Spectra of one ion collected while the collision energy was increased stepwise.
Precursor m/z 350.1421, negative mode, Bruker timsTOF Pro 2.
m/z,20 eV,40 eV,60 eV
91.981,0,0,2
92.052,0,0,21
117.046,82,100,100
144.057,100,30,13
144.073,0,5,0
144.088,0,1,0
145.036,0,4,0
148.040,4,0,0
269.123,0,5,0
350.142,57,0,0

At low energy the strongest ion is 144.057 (C8H6N3-), but at high energy 117.046 (C7H5N2-) outgrows it.
How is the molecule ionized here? [M-H]-. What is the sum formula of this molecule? C19H18FN5O. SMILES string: O=C(Nc1c(F)cccc1N1CCCC1)c1ncn(-c2ccccc2)n1. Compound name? N-[2-fluoro-6-(pyrrolidin-1-yl)phenyl]-1-phenyl-1H-1,2,4-triazole-3-carboxamide.
